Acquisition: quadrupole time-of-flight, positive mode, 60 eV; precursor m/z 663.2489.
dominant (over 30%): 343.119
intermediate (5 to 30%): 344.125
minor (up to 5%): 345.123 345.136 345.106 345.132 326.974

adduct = [2M+Na]+
formula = C15H20N4O2S
